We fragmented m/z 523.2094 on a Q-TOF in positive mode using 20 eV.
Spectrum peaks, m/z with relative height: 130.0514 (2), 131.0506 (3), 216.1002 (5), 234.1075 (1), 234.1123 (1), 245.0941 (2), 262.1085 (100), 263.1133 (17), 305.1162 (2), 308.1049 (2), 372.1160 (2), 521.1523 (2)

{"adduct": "[2M+H]+", "formula": "C14H15NO4", "fragments": "262.1085 C14H16NO4+, 216.1002 C13H14NO2+", "smiles": "O=C(O)C1COCCN1C(=O)C1Cc2ccccc21"}
